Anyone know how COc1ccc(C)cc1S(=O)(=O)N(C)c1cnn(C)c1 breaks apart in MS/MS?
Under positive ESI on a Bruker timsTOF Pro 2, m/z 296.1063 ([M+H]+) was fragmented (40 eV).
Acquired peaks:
SHORT, up to 5% at m/z 93.046.
MEDIUM, 5 to 30% at m/z 69.046,83.061,84.069,91.055,96.056.
TALL, over 30% at m/z 110.072.
CCS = 167.6
